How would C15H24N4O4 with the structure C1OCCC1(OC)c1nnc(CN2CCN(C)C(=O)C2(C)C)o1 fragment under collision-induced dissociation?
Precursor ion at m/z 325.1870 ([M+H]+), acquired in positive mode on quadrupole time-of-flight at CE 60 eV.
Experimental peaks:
ABUNDANT (30-100%)	84.082, 126.092, 127.124, 112.100
LOW ABUNDANCE (0-5%)	70.066, 69.034
